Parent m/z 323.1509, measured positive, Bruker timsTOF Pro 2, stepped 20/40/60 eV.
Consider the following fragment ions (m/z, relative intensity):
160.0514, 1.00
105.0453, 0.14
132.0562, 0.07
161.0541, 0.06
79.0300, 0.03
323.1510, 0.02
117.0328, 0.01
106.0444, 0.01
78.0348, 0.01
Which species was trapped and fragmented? [M+H]+
Which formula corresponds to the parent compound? C18H18N4O2
Give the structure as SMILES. Cc1nn2cccnc2c1C(=O)N1CCOC(c2ccccc2)C1
Assigned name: 4-{2-methylpyrazolo[1,5-a]pyrimidine-3-carbonyl}-2-phenylmorpholine
